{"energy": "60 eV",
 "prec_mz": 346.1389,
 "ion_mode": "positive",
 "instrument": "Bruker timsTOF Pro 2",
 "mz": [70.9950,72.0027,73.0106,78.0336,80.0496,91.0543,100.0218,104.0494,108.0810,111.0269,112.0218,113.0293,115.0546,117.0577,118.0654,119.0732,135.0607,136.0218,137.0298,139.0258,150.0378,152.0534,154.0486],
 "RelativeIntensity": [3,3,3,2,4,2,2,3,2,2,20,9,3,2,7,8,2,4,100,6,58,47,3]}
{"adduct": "[M+H]+", "formula": "C18H20FN3OS", "fragments": "152.0534 C8H10NS+, 137.0298 C7H7NS+, 119.0732 C8H9N+, 113.0293 C5H7NS+, 112.0218 C5H6NS+", "groups": "urea, benzene ring, thiazole, aryl fluoride", "smiles": "Cc1csc(C(NC(=O)NC2(c3cccc(F)c3)CC2)C2CC2)n1", "name": "1-[cyclopropyl(4-methyl-1,3-thiazol-2-yl)methyl]-3-[1-(3-fluorophenyl)cyclopropyl]urea"}
